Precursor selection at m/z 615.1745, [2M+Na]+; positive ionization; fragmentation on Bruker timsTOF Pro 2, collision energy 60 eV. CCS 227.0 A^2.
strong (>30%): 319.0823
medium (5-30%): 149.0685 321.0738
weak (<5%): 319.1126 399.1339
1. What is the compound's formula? C14H17ClN2O3
2. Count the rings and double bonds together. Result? 7
3. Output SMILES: c1(OCC(=O)N2CCCC(C(N)=O)C2)ccc(Cl)cc1
